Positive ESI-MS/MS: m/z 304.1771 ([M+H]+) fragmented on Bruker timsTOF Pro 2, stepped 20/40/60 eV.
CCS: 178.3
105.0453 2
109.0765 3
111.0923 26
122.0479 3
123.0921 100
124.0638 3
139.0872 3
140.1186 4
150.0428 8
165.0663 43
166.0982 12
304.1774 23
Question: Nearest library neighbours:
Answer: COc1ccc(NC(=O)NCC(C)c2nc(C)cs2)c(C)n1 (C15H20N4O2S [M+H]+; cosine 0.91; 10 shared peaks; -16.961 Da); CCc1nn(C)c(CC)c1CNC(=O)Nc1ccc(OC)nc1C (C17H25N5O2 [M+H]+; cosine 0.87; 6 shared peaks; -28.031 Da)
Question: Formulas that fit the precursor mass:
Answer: C15H21N5O2 (+1.0 ppm), C10H24F3N5S (-2.1 ppm), C15H29NOS2 (+2.5 ppm), C15H26FNO2S (+9.9 ppm); 14 CHNOPSFCl formulas within 10 ppm
Question: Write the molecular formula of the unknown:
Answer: C15H21N5O2
Question: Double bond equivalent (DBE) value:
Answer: 8
Question: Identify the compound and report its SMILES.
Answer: O(C)c1ccc(NC(=O)NCc2c(C)nn(C)c2C)c(C)n1
